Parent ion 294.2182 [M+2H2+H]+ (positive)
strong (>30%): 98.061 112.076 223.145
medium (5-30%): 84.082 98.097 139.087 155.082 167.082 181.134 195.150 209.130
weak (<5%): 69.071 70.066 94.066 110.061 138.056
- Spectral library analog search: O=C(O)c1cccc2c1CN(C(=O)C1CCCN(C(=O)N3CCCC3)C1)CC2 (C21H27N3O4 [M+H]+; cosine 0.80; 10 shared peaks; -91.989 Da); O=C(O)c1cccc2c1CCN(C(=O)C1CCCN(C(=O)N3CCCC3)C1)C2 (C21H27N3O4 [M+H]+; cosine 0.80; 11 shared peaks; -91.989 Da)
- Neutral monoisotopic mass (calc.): 289.1790
- Candidate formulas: C13H24FN3O3 (-1.9 ppm), C16H23N3O2 (+2.1 ppm), C11H23F4N3O (+6.6 ppm), C9H20FN9O (+7.4 ppm), C13H27N3O2S (-9.6 ppm); 9 CHNOPSFCl formulas within 10 ppm
- Which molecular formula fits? C16H23N3O2
- State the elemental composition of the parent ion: C16H28N3O2+
- Structural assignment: COc1cc(CCNC(=O)C23CCCC2NCC3)ccn1
- Which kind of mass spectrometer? Bruker timsTOF Pro 2
- Collision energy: 40 eV
- Collision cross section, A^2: 170.8
